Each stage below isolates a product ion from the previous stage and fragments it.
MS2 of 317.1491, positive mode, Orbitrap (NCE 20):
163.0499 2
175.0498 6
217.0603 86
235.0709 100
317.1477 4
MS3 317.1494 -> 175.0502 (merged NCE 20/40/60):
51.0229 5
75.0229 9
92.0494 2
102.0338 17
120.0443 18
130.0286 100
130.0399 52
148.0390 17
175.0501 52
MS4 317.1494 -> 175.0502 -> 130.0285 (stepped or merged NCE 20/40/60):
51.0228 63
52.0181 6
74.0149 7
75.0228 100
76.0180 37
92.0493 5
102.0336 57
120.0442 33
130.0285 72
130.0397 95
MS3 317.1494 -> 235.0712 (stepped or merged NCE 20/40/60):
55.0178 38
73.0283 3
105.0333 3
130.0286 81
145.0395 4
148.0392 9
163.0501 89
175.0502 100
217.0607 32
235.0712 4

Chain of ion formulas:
C17H21N2O4+ -(C8H14O2)-> C9H7N2O2+ -(CH3NO)-> C8H4NO+
C17H21N2O4+ -(C6H10)-> C11H11N2O4+
Adduct	[M+H]+
Formula	C17H20N2O4
Smiles	O=C(CCn1[nH]c(=O)c2ccccc2c1=O)OC1CCCCC1
